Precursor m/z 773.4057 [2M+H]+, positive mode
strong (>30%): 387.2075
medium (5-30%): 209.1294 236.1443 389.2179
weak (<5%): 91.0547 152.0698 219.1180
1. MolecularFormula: C25H26N2O2
2. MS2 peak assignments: 387.2075 C25H27N2O2+; 236.1443 C17H18N+; 209.1294 C11H17N2O2+
3. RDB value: 14
4. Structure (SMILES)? Cc1noc(C)c1CCC(=O)NCC1CC2c3ccccc3C1c1ccccc12
5. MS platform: Bruker timsTOF Pro 2
6. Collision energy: 20/40/60 eV combined
7. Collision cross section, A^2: 279.3
